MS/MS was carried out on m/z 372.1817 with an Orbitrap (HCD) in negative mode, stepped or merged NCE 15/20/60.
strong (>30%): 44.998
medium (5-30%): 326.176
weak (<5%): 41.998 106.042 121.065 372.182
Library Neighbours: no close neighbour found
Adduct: [M+HCOO]-
Neutral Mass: 327.1834
Formula: C20H25NO3
Diagnostic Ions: 41.998 = cyanate
Smiles: COc1cccc(CC(=O)NCC(C)(O)CCc2ccccc2)c1
